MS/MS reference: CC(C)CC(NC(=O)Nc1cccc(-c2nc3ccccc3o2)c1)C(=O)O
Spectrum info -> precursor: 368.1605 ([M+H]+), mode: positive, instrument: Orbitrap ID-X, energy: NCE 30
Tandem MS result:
>30%: 86.0959 237.0651 | 5-30%: 132.1014 211.0860 | <5%: 322.1542
